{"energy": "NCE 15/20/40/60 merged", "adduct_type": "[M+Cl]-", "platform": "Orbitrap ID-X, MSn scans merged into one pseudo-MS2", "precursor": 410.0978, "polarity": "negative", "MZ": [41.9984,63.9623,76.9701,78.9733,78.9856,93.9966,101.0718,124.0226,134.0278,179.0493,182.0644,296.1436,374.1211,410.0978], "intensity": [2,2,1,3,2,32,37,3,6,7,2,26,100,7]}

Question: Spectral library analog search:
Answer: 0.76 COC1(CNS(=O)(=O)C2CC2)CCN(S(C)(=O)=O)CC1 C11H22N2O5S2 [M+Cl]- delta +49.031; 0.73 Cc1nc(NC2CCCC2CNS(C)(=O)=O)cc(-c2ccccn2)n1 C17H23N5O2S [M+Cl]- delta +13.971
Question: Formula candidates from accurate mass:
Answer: C15H25N3O4S2 (-0.7 ppm), C14H21N3O9 (+1.7 ppm), C12H26NO10P (-2.8 ppm), C15H29Cl2FNO2P (-3.5 ppm), C23H18FNO3 (+3.5 ppm); 48 CHNOPSFCl formulas within 5 ppm
Question: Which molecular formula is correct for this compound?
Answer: C15H25N3O4S2
Question: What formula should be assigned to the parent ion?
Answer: C15H25ClN3O4S2-
Question: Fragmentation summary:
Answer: 374.1211 C15H24N3O4S2-; 296.1436 C14H22N3O2S-; 179.0493 C5H11N2O3S-; 134.0278 C4H8NO2S-; 124.0226 C6H6NS-; 101.0718 C4H9N2O-; 93.9966 CH4NO2S-; 78.9733 HNO2S-
Question: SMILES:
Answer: CC(C)(NS(C)(=O)=O)C(=O)NCC(c1cccs1)N1CCOCC1
